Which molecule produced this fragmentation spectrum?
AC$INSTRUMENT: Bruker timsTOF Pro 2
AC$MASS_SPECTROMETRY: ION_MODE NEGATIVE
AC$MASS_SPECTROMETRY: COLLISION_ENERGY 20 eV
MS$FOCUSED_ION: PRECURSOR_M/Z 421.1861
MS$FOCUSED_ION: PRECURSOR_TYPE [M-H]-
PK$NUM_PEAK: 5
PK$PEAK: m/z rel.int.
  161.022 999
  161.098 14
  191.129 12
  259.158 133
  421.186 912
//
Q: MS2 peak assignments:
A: 161.022 C7H4F3O-
Q: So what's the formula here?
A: C21H25F3N4O2
Q: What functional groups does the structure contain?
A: amide, benzene ring, piperidine, trifluoromethyl
Q: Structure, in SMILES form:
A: CC(C)(Oc1ccc(C(F)(F)F)cc1)C(=O)N1CCCC(c2n[nH]c(C3CC3)n2)C1
Q: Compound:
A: 1-[3-(5-cyclopropyl-1H-1,2,4-triazol-3-yl)piperidin-1-yl]-2-methyl-2-[4-(trifluoromethyl)phenoxy]propan-1-one
